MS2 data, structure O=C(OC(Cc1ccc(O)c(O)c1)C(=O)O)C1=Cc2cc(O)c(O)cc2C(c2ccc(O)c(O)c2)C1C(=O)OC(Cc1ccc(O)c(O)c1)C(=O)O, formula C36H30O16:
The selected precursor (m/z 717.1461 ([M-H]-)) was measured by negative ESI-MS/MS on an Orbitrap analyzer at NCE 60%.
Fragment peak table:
MZ 109.0288 INT 89 "C6H5O2-"
MZ 135.0443 INT 74 "C8H7O2-"
MZ 159.0442 INT 37 "C10H7O2-"
MZ 187.0390 INT 60 "C11H7O3-"
MZ 229.0130 INT 100 "C12H5O5-"
MZ 243.0287 INT 100 "C13H7O5-"
MZ 267.0649 INT 69 "C16H11O4-"
MZ 295.0599 INT 67 "C17H11O5-"
